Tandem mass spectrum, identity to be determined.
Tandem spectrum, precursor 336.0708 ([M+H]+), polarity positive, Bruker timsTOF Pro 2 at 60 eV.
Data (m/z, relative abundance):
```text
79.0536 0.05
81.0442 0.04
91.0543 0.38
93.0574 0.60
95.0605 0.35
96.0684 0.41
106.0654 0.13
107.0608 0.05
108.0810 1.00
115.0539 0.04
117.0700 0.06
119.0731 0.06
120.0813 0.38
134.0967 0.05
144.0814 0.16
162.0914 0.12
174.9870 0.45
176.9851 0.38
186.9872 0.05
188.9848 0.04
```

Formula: C15H18BrN3O
Smiles: Cc1ccc(NC(=O)CCn2nc(C)c(Br)c2C)cc1
